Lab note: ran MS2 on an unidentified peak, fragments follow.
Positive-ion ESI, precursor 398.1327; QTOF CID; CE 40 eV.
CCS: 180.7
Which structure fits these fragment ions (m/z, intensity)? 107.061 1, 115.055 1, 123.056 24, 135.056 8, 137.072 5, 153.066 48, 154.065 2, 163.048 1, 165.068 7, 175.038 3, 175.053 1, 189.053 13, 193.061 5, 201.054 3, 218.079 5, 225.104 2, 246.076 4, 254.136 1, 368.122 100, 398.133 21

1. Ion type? [M+H]+
2. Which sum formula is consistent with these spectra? C18H18F3N3O4
3. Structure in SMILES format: O=C(Cn1cnc2c(c1=O)COCC2)NCCc1ccc(OC(F)(F)F)cc1
